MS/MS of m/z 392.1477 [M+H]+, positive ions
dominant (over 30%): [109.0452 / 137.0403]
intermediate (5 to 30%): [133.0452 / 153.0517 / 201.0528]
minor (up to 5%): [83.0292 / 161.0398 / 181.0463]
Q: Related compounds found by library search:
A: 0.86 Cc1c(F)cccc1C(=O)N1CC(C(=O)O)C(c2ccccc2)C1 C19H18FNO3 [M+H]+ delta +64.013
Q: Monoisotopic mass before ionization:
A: 391.1395
Q: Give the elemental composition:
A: C21H20F3NO3
Q: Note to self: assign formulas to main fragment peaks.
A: 201.0528 C10H8F3O+; 181.0463 C10H7F2O+; 161.0398 C10H6FO+; 133.0452 C9H6F+
Q: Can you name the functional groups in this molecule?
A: carboxylic acid; amide; benzene ring; pyrrolidine; trifluoromethyl
Q: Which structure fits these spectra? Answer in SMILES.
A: O=C(O)C1CN(C(=O)c2ccccc2CCC(F)(F)F)CC1c1ccccc1
Q: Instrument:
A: Bruker timsTOF Pro 2
Q: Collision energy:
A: 60 eV
Q: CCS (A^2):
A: 183.7
